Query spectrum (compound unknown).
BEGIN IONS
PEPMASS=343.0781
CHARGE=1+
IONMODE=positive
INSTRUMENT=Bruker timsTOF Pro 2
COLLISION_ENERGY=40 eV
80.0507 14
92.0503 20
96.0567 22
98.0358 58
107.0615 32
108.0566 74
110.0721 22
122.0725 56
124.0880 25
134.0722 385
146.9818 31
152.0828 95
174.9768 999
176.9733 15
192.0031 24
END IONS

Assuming [M+H]+, what neutral mass results? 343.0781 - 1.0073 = 342.0708 Da.
The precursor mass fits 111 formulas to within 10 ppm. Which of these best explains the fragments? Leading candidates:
C12H12F2N6O2S -0.7 ppm, 100%
C7H15F4N4O5P -2.3 ppm, 100%
C8H15ClF4N4O4 -2.8 ppm, 100%
C14H13ClF2N4O2 +3.8 ppm, 100%
Spectrum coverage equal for C14H13ClF2N4O2 and C12H12F2N6O2S. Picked C14H13ClF2N4O2, +3.8 ppm, RDBE 9.
Fragment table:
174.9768 C7H2ClF2O+, loss of C7H12N4O
146.9818 C6H2ClF2+, loss of C8H12N4O2
Bond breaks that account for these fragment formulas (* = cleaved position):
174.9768 *C(=O)c1c(F)ccc(F)c1Cl
146.9818 *c1c(F)ccc(F)c1Cl
Correct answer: O=C(NCC1CCC(c2ncn[nH]2)O1)c1c(F)ccc(F)c1Cl with formula C14H13ClF2N4O2
